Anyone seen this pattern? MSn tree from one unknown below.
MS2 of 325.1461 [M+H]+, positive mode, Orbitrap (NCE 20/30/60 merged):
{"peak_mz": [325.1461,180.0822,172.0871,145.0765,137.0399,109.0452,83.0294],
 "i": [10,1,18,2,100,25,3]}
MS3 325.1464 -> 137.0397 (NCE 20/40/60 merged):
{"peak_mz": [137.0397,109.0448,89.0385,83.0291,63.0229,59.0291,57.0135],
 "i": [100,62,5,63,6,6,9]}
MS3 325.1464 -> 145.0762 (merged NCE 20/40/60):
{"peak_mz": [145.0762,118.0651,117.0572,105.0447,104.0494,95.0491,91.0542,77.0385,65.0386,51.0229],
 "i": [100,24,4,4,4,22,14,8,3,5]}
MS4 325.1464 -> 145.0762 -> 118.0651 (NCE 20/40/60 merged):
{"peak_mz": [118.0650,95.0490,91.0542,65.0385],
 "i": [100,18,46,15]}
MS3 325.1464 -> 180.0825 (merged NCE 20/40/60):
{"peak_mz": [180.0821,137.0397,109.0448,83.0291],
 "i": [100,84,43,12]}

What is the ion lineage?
C18H18FN4O+ -(C10H12N4)-> C8H6FO+
C18H18FN4O+ -(C8H7N3)-> C10H11FNO+
Deduce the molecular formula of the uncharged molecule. C18H17FN4O. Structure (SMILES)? Cc1cccc(C(=O)NCCc2cnn(-c3ccccc3)n2)c1F.
